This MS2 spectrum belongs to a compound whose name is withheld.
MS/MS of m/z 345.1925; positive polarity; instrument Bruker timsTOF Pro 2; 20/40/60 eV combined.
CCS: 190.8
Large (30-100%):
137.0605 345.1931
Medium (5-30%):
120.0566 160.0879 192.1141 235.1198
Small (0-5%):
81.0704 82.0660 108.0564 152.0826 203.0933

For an [M+H]+ ion, the uncharged species has mass 345.1925 - 1.0073 = 344.1852 Da.
Of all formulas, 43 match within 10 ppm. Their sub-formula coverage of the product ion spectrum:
C9H26FN8O3P +0.8 ppm, 100%
C18H24N4O3 +1.1 ppm, 100%
C16H29N2O4P -3.7 ppm, 100%
C17H29ClN2O3 -4.2 ppm, 100%
Tied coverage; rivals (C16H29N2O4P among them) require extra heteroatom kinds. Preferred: C18H24N4O3, +1.1 ppm, RDBE 9.
With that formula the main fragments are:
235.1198 C11H15N4O2+, loss of C7H10O
192.1141 C10H14N3O+, loss of C8H11NO2
160.0879 C9H10N3+, loss of C9H15NO3
137.0605 C8H9O2+, loss of C10H16N4O
120.0566 C6H6N3+, loss of C12H19NO3
Substructures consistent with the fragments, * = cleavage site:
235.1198 *C(=O)NCC1CC(OC)CN1c1ccncn1
192.1141 *CC1CC(OC)CN1c1ccncn1
160.0879 *CC1CC(*)CN1c1ccncn1
137.0605 *C(=O)c1cc(C)c(CC)o1
Note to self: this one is CCc1oc(C(=O)NCC2CC(OC)CN2c2ccncn2)cc1C, C18H24N4O3.
